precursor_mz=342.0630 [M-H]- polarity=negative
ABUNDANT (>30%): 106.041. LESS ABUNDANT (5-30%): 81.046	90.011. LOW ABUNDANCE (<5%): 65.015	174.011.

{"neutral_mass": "343.0699", "formula": "C15H13ClF3N3O", "fragments": "106.041 C5H4N3-; 81.046 C4H5N2-; 65.015 C3HN2-", "groups": "amide, benzene ring, pyrazole, trifluoromethyl, aryl chloride", "smiles": "Cc1[nH]ncc1C(=O)NC1(c2cc(C(F)(F)F)ccc2Cl)CC1", "instrument": "Bruker timsTOF Pro 2", "collision_energy": "60 eV", "ccs": "180.0"}
